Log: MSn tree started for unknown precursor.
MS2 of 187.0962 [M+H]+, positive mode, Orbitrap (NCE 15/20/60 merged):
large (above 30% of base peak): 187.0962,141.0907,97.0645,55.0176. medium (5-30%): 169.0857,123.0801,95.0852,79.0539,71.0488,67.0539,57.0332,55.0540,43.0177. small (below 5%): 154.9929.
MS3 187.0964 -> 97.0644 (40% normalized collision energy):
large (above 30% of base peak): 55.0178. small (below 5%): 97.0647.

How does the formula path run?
C9H15O4+ -(C3H6O3)-> C6H9O+
Q: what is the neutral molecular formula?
C9H14O4
In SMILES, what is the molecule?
O=C(O)C1CCC(C2CCCO2)O1
